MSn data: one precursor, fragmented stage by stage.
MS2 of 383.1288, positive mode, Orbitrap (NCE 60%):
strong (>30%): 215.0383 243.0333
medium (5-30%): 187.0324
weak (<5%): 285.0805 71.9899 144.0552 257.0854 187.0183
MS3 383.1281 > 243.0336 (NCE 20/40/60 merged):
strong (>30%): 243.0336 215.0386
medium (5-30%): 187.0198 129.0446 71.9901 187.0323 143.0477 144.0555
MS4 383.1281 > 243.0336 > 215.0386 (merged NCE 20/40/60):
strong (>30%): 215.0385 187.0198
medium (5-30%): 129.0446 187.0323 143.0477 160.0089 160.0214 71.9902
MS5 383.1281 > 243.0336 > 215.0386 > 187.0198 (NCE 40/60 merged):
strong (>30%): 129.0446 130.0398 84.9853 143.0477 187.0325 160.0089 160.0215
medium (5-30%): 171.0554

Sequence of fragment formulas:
C18H19N6O2S+ -(C7H12N2O)-> C11H7N4OS+ -(CO)-> C10H7N4S+ -(CH2N)-> C9H5N3S+
1. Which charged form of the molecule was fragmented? [M+H]+
2. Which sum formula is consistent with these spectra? C18H18N6O2S
3. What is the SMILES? c12ccccc1c1nnc(SCC(=O)Nc3cc(C)on3)nc1n2C(C)C
